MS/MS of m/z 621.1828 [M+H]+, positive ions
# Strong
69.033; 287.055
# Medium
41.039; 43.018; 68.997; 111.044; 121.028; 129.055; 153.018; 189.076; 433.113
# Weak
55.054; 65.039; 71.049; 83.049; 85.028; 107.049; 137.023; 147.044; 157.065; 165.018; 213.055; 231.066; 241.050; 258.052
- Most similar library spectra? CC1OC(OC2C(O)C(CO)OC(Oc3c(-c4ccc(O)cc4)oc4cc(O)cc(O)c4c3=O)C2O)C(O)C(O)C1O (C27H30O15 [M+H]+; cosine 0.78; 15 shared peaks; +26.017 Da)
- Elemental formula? C29H32O15
- Key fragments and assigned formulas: 433.113 C21H21O10+; 287.055 C15H11O6+; 189.076 C8H13O5+; 153.018 C7H5O4+; 121.028 C7H5O2+; 111.044 C6H7O2+; 69.033 C4H5O+; 43.018 C2H3O+
- How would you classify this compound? Flavonoid glycosides
- Give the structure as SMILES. OC1C(Oc2c(-c3ccc(O)cc3)oc3cc(OC4OC(C)C(O)C(O)C4O)cc(O)c3c2=O)OC(C)C(OC(C)=O)C1O
- Documented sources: Epimedium sutchuenense, Dryopteris crassirhizoma
- MS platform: Orbitrap ID-X, MSn scans merged into one pseudo-MS2
- CE: NCE 15/20/40/60 merged
